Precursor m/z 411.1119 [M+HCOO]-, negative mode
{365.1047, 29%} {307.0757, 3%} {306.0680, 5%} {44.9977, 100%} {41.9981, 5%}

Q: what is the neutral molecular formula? C21H19ClN2O2
Which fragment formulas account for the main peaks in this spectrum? 365.1047 C21H18ClN2O2-, 306.0680 C19H13ClNO-, 41.9981 CNO-
Identify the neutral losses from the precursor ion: CH2O2 (formic acid from the adduct) to 365.1047
Functional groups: methoxy; urea; benzene ring; aryl chloride
What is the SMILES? COc1ccc(Cc2ccc(NC(N)=O)cc2)cc1-c1cccc(Cl)c1
Instrument: Orbitrap ID-X
Collision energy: NCE 15/20/60 merged
